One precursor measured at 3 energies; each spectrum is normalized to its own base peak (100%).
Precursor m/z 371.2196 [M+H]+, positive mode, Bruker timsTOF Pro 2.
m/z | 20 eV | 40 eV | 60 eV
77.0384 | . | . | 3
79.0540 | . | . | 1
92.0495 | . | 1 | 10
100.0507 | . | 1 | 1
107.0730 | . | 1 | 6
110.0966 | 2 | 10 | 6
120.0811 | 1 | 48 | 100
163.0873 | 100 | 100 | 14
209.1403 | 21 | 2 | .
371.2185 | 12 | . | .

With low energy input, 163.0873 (C9H11N2O+) is the prominent product ion; with high energy input, 120.0811 (C8H10N+) is.
Fragments	209.1403 C10H17N4O+; 163.0873 C9H11N2O+; 120.0811 C8H10N+; 110.0966 C7H12N+; 92.0495 C6H6N+
Formula	C19H26N6O2
Smiles	N(CCc1ccc(C)cn1)C(=O)N1CCC(C2CC2)C1c1n[nH]c(=O)n1C
